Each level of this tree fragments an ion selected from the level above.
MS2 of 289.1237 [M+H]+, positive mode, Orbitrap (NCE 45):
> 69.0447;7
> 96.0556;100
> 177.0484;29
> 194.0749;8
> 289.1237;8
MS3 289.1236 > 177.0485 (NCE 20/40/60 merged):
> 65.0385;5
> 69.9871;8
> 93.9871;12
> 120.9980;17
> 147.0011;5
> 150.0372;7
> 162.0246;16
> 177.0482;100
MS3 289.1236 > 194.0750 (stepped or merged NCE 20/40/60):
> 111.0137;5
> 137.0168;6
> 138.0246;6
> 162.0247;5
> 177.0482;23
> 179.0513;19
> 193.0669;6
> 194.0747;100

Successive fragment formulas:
C13H17N6S+ -(C4H8N4)-> C9H9N2S+
C13H17N6S+ -(C4H5N3)-> C9H12N3S+
FORMULA: C13H16N6S
SMILES: c1nn(C)nc1CNc1nc(C)nc2sc(CC)cc12
NAME: 6-ethyl-2-methyl-N-[(2-methyl-2H-1,2,3-triazol-4-yl)methyl]thieno[2,3-d]pyrimidin-4-amine
